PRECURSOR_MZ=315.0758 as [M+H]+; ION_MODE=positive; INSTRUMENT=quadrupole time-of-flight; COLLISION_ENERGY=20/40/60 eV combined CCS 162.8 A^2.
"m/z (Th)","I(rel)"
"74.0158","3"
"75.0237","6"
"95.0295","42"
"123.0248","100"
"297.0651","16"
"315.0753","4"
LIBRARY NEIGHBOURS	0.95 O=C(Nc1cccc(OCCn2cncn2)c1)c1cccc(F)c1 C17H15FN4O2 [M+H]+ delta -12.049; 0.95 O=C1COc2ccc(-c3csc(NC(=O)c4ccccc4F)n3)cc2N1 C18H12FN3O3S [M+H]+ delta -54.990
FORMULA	C14H10F4N2O2
FRAGMENTS	297.0651 C14H9F4N2O+, 95.0295 C6H4F+
SMILES	O=C(Nc1cccn(CC(F)(F)F)c1=O)c1ccc(F)cc1
